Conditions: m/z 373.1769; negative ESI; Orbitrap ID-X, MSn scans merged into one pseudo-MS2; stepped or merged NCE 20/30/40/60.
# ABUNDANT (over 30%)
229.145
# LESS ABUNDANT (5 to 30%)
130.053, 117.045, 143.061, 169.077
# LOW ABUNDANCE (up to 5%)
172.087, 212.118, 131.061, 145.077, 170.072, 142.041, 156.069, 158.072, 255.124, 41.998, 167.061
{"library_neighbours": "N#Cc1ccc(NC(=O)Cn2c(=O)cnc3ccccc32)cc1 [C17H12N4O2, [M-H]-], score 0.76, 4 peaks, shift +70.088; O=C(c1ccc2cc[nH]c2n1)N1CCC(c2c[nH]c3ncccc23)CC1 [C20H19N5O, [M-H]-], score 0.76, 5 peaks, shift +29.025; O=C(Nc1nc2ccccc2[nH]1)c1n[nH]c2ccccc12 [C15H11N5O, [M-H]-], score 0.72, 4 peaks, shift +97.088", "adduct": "[M-H]-", "candidate_formulas": "C16H30F3O4P (+2.1 ppm), C21H30N2S2 (-2.3 ppm), C21H22N6O (-3.6 ppm), C10H27FN8O4S (-4.9 ppm); 39 CHNOPSFCl formulas within 5 ppm", "formula": "C21H22N6O", "fragments": "229.145 C13H17N4-; 169.077 C11H9N2-; 143.061 C9H7N2-; 130.053 C8H6N2-; 117.045 C7H5N2-", "groups": "tertiary amine; nitrile; urea; benzene ring; piperidine; imidazole", "name": "Glasdegib", "smiles": "CN1CCC(NC(=O)Nc2ccc(C#N)cc2)CC1c1nc2ccccc2[nH]1"}
